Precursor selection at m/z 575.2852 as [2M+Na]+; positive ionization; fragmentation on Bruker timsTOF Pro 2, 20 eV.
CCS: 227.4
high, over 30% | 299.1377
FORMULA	C15H20N2O3
FRAGMENTS	299.1377 C15H20N2NaO3+
